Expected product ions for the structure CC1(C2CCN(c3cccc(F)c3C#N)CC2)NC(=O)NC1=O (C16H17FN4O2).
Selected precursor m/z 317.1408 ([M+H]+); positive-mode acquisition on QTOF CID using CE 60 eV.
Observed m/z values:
122.0404 81
124.0560 123
147.0369 126
149.0514 215
174.0718 366
175.0706 85
185.0640 629
186.0712 999
199.0678 72
200.0755 79
213.0852 88
